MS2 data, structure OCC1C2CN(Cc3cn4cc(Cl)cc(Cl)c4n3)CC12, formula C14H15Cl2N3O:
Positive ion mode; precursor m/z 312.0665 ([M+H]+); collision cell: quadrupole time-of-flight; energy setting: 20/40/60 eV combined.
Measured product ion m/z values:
+ [below 5%] | 77.0390 [C6H5+],126.0922 [C7H12NO+],186.9825 [C7H5Cl2N2+],97.0653 [C6H9O+]
++ [5-30%] | 136.9907,145.9564,216.0096 [C8H8Cl2N3+],79.0544 [C6H7+]
+++ [above 30% of base peak] | 198.9831 [C8H5Cl2N2+],312.0669 [C14H16Cl2N3O+],172.9676
Ion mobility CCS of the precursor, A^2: 170.9
